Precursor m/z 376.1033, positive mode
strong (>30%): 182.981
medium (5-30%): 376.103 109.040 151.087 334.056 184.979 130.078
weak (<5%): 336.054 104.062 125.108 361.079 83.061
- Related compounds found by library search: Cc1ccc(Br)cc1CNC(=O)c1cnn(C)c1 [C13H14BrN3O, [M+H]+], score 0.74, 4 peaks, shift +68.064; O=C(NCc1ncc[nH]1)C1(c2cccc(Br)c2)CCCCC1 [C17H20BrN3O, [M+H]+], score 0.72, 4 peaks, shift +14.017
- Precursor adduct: [M+H]+
- Based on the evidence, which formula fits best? C18H22BrN3O
- Annotate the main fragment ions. 334.056 C15H17BrN3O+, 182.981 C8H8Br+, 151.087 C8H11N2O+, 130.078 C10H10+, 109.040 C5H5N2O+
- What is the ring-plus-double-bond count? 9
- Does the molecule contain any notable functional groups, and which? amide, benzene ring, pyrazole, aryl bromide
- SMILES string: C1CCc2c(Br)cccc2CN1C(=O)c1cc(C(C)C)nn1C
- Instrument: Bruker timsTOF Pro 2
- CE: 40 eV
